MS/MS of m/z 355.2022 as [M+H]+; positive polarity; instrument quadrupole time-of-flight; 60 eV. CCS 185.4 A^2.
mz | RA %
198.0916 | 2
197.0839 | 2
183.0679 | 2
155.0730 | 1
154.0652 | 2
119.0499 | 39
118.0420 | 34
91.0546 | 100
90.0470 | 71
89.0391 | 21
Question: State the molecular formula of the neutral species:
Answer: C21H26N2O3
Question: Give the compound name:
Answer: 5-({3-[4-(methoxymethyl)piperidine-1-carbonyl]phenyl}methoxy)-2-methylpyridine
Question: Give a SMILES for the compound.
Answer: COCC1CCN(C(=O)c2cccc(COc3ccc(C)nc3)c2)CC1
